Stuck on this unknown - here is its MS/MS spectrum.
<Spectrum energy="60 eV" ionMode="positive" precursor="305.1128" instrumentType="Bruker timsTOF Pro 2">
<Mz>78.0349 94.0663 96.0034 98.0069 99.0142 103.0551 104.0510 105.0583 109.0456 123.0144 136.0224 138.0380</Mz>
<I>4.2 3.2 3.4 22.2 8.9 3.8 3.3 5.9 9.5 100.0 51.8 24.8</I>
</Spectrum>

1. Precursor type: [M+H]+
2. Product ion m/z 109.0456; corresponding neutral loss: C9H12N2OS
3. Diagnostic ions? 109.0456 = fluorobenzyl
4. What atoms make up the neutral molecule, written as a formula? C16H17FN2OS
5. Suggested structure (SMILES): O=C(CCc1ccc(F)cc1)NC(c1nccs1)C1CC1
